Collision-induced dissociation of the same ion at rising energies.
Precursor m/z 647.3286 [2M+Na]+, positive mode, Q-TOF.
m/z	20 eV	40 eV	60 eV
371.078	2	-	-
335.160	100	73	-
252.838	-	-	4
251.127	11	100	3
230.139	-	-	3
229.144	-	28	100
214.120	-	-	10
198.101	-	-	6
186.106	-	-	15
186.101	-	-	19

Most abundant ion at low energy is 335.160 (C16H20N6NaO+); at high energy it is 229.144 (C13H17N4+).
Fragments: 335.160 C16H20N6NaO+; 251.127 C13H16N4Na+; 229.144 C13H17N4+
Formula: C16H20N6O
Smiles: Cc1cc(C)c(C#N)c(N2CCN(C)C(c3nc(C)no3)C2)n1
